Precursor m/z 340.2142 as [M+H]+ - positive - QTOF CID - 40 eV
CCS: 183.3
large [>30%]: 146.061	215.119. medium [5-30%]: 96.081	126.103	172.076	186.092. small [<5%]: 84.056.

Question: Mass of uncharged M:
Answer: 339.2059
Question: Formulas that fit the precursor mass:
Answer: C17H30N3O2P (-1.9 ppm), C18H30ClN3O (-2.4 ppm), C19H25N5O (+3.0 ppm), C17H35Cl2NO (-7.8 ppm); 21 CHNOPSFCl formulas within 10 ppm
Question: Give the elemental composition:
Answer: C19H25N5O
Question: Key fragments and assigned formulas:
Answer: 215.119 C13H15N2O+; 172.076 C11H10NO+; 146.061 C9H8NO+
Question: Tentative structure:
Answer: CCCn1c(C)nnc1CN1CCCC(c2nc3ccccc3o2)C1
